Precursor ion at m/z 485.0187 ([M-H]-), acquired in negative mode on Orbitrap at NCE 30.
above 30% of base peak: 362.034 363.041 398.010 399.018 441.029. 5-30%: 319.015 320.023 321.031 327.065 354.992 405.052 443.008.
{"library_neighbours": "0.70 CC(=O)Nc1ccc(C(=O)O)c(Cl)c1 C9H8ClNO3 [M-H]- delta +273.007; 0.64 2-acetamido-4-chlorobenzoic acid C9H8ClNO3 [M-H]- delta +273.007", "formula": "C24H16Cl2O7", "fragments": "441.029 C23H15Cl2O5-, 399.018 C21H13Cl2O4-, 398.010 C21H12Cl2O4-, 363.041 C21H12ClO4-, 362.034 C21H11ClO4-", "neutral_losses": "CO2 (carbon dioxide) to 441.029", "rdbe": "16", "class": "Benzopyrans / 1-benzopyrans", "smiles": "CC(=O)Oc1cc2c(cc1Cl)C(c1ccccc1C(=O)O)c1cc(Cl)c(OC(C)=O)cc1O2"}
